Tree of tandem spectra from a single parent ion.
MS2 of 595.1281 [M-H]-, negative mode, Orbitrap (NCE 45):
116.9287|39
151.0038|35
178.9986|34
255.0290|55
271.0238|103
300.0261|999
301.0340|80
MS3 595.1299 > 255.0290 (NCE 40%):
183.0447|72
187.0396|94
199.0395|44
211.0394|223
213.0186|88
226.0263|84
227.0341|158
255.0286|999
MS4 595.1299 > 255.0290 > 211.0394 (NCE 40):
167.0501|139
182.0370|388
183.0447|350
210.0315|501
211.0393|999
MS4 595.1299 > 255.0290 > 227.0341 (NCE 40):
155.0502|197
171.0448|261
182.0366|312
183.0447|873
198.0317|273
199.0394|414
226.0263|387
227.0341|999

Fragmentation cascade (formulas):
C26H27O16- -(C12H20O11)-> C14H7O5- -(CO2)-> C13H7O3-
C26H27O16- -(C12H20O11)-> C14H7O5- -(CO)-> C13H7O4-
Question: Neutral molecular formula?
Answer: C26H28O16
Question: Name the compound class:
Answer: Flavonoid glycosides
Question: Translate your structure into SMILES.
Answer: C1(O)(CO)COC(OC2C(Oc3c(-c4ccc(O)c(O)c4)oc4cc(O)cc(O)c4c3=O)OC(CO)C(O)C2O)C1O
Question: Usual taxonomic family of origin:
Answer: Asteraceae
